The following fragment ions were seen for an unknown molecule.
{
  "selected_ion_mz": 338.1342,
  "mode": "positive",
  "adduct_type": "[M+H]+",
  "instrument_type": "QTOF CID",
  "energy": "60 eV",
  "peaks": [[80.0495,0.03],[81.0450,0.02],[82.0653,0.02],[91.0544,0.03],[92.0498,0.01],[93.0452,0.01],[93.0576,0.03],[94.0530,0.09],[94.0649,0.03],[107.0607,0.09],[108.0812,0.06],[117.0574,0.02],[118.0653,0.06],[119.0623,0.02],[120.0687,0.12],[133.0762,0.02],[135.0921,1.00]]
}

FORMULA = C16H20FN3O2S
SMILES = Cc1c(F)cccc1S(=O)(=O)N(C)Cc1cn2c(n1)CCCC2
